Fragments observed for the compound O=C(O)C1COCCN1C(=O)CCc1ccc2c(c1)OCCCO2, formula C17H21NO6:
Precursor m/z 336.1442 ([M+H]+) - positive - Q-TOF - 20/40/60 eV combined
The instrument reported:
77.0386 4
86.0603 38
91.0546 3
107.0493 3
117.0704 3
123.0446 6
132.0660 64
135.0445 30
163.0759 100
177.0913 3
205.0864 13
336.1443 8
CCS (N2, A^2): 179.7
